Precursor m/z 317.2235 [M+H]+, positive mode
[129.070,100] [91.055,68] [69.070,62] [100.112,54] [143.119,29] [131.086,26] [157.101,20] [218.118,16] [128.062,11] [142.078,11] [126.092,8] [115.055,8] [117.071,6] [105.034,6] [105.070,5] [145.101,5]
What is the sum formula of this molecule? C19H28N2O2. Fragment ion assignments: 129.070 C10H9+; 91.055 C7H7+; 69.070 C5H9+. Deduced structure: CN(CC1CCC1)C(=O)NCC1(c2ccccc2)CCOCC1. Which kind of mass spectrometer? Bruker timsTOF Pro 2. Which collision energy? 40 eV. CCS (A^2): 176.9.
